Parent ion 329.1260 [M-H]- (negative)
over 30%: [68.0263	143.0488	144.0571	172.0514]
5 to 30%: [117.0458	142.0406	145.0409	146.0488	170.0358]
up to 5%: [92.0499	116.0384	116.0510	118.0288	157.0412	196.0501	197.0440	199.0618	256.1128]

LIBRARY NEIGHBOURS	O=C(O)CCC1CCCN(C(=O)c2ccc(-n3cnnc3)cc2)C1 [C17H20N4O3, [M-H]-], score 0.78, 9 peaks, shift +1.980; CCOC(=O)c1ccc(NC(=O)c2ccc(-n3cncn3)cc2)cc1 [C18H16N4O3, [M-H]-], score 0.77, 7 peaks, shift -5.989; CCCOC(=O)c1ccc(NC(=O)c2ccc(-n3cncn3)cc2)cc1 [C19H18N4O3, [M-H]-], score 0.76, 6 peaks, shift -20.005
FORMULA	C16H18N4O4
FRAGMENTS	172.0514 C9H6N3O-; 170.0358 C9H4N3O-; 144.0571 C8H6N3-; 142.0406 C8H4N3-; 68.0263 C2H2N3-
GROUPS	carboxylic acid, amide, benzene ring
NAME	2-[N-(oxan-4-yl)-1-[4-(1H-1,2,4-triazol-1-yl)phenyl]formamido]acetic acid
SMILES	O=C(O)CN(C(=O)c1ccc(-n2cncn2)cc1)C1CCOCC1
INSTRUMENT	Bruker timsTOF Pro 2
COLLISION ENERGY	60 eV
CCS	183.9
